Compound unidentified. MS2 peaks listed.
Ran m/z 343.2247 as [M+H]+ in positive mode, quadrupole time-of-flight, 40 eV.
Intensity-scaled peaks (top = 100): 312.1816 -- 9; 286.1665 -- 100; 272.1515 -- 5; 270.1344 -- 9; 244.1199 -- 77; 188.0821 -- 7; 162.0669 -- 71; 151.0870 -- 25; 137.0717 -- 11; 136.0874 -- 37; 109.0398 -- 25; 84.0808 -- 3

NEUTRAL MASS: 342.2168
FORMULA: C18H26N6O
GROUPS: amide; tertiary amine; pyridine; piperazine; pyrazole
SMILES: Cc1nn(C(C)C)cc1C(=O)Nc1ccc(N2CCN(C)CC2)nc1
